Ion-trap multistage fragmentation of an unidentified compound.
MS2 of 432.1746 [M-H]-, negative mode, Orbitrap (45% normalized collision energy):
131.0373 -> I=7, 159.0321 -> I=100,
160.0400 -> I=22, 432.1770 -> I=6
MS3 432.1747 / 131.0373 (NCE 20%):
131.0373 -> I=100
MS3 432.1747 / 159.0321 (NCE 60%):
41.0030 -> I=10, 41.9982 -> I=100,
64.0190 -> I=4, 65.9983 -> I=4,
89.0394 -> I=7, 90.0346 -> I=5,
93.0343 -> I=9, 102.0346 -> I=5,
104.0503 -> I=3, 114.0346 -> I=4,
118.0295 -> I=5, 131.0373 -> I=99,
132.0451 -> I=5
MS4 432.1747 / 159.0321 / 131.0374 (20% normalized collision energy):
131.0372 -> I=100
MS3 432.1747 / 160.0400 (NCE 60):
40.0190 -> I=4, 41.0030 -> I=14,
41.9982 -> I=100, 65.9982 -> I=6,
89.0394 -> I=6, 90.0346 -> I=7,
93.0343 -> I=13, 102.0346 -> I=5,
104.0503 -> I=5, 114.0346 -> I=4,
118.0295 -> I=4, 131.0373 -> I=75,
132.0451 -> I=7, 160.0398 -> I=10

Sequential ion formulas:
C25H26N3O2S-, minus C17H21N2OS gives C8H5NO-
C25H26N3O2S-, minus C16H21N2S gives C9H5NO2-, minus CO gives C8H5NO-
C25H26N3O2S-, minus C16H20N2S gives C9H6NO2-
Give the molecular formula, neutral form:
C25H27N3O2S
Elucidated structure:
O=c1ccc2ccc(OCCCCN3CCN(c4cccc5sccc45)CC3)cc2[nH]1
Identity:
Brexpiprazole
